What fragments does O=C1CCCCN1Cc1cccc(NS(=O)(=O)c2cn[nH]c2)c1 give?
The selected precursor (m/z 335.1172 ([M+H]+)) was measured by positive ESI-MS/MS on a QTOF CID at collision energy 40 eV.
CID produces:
M [5 to 30%]: m/z 155.061; 118.066; 236.050; 172.088; 128.050; 132.069; 104.050; 157.065; 143.067; 107.073
S [over 30%]: m/z 145.077
CCS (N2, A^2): 174.6
